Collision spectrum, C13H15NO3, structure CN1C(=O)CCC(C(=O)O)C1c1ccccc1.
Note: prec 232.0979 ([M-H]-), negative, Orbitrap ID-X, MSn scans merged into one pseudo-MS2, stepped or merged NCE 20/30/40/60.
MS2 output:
44.9978 5 CHO2-
111.0247 2
115.0551 3 C9H7-
131.0862 54 C10H11-
188.1075 59 C12H14NO-
232.0971 100 C13H14NO3-
